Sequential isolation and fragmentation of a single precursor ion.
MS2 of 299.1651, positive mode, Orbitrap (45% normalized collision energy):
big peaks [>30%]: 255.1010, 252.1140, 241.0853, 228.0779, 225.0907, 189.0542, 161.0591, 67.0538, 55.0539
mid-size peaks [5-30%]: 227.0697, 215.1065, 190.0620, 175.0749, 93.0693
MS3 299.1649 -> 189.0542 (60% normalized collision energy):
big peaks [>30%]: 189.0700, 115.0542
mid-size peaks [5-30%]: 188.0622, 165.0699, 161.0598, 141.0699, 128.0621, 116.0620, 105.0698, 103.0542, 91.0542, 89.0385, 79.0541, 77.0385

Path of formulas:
C19H23O3+ -(C8H14)-> C11H9O3+
Q: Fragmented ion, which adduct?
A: [M+H-H2O]+
Q: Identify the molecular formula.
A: C19H24O4
Q: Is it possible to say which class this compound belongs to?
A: Carbonyl compounds
Q: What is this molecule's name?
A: 6-[(3E,5E,7S)-5,7-dimethyl-2-oxonona-3,5-dienyl]-2,4-dihydroxy-3-methylbenzaldehyde
Q: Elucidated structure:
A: CCC(C)C=C(C)C=CC(=O)Cc1cc(O)c(C)c(O)c1C=O
Q: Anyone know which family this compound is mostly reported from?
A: Trichocomaceae
